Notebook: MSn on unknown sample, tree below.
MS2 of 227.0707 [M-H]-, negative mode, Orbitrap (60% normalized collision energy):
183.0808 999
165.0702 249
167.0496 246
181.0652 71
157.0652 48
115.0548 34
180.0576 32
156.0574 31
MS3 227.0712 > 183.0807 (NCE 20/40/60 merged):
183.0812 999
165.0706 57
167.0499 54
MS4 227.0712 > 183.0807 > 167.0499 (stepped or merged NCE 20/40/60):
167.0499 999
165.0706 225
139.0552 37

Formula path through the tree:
C14H11O3- -(CO2)-> C13H11O- -(CH4)-> C12H7O-
Molecular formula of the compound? C14H12O3
Structure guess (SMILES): O=C(O)C1COc2ccc3ccccc3c2C1
